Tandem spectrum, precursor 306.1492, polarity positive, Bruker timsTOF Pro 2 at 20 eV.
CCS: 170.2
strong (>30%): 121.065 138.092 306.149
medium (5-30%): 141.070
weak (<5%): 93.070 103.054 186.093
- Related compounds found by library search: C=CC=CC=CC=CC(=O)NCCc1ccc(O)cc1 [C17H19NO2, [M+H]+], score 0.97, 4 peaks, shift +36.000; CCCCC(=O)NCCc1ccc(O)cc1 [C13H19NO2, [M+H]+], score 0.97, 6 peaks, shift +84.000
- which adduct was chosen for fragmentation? [M+H]+
- MONOISOTOPIC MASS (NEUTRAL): 305.1416
- Neutral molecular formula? C20H19NO2
- Structure, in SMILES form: c1ccc2c(CC(=O)NCCc3ccc(O)cc3)cccc2c1
